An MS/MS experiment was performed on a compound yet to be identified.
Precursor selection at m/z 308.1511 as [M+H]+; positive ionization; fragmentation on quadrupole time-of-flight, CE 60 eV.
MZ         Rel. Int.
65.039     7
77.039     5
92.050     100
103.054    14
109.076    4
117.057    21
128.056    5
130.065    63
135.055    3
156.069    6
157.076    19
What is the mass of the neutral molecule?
307.1433
Write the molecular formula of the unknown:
C17H17N5O
What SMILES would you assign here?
c1ccnn1-c1ccccc1CNC(=O)NCc1ccccn1
Name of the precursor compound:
1-{[2-(1H-pyrazol-1-yl)phenyl]methyl}-3-[(pyridin-2-yl)methyl]urea
